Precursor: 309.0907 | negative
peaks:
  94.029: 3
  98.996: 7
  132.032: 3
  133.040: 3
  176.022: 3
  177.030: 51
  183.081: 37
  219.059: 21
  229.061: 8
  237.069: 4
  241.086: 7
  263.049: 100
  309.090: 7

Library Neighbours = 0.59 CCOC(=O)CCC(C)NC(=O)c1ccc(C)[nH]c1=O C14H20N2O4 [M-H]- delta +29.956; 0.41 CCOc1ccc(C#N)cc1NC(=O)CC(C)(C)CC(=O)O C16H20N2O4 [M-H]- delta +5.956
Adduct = [M-H]-
Formula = C14H18N2O4S
Fragments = 263.049 C12H11N2O3S-; 237.069 C11H13N2O2S-; 229.061 C12H9N2O3-; 219.059 C11H11N2OS-; 177.030 C8H5N2O3-; 98.996 C3HNO3-; 94.029 C5H4NO-
Smiles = CCOC(=O)CNC(=O)c1ccnc(OC2CCSC2)c1
Instrument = Orbitrap ID-X
Collision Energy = NCE 30%
